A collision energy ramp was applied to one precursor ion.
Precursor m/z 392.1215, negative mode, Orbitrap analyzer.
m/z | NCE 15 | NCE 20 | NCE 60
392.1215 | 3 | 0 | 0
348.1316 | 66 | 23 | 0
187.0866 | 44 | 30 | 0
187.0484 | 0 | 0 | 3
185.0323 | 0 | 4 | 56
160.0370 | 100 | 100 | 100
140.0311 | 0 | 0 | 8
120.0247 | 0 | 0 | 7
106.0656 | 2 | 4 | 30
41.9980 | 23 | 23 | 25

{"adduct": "[M-H]-", "formula": "C19H18F3N3O3", "smiles": "Cc1ccc(N2CC(CNC(=O)Nc3ccccc3C(F)(F)F)OC2=O)cc1"}
